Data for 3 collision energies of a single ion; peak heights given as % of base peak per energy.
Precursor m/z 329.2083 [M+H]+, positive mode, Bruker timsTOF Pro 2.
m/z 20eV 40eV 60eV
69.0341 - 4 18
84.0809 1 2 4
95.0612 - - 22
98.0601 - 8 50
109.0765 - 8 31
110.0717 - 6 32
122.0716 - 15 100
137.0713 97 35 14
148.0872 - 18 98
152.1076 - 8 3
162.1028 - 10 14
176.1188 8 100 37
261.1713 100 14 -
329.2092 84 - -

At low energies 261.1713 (C14H21N4O+) dominates the spectrum; 122.0716 (C6H8N3+) does so at high energies.
1. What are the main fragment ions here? 261.1713 C14H21N4O+; 176.1188 C10H14N3+; 162.1028 C9H12N3+; 148.0872 C8H10N3+; 137.0713 C7H9N2O+; 122.0716 C6H8N3+; 110.0717 C5H8N3+; 109.0765 C6H9N2+
2. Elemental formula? C17H24N6O
3. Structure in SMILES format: Cc1ccc(NC2CCN(C(=O)CCCn3cccn3)CC2)nn1
